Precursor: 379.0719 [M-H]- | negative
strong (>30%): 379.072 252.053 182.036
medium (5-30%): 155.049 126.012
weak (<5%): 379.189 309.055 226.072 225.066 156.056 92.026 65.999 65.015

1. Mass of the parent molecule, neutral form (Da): 380.0789
2. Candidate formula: C18H13ClN6O2
3. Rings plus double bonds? 15
4. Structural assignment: c12nc[nH]c(=O)c1cnn2-c1ccc(NC(=O)Cc2ccc(Cl)cn2)cc1
5. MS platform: Bruker timsTOF Pro 2
6. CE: 20/40/60 eV combined
7. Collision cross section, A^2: 195.7
